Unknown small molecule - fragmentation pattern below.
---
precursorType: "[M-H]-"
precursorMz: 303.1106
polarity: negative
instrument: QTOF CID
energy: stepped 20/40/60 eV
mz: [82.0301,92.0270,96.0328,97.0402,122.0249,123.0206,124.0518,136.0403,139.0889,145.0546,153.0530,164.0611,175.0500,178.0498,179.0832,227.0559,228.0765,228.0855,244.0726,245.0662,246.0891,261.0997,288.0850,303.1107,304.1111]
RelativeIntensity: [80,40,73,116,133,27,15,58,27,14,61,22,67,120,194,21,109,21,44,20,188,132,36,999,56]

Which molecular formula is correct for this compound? C14H16N4O4
Structure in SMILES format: Cc1cc(NC(=O)N(C)C(C)c2cccc([N+](=O)[O-])c2)no1
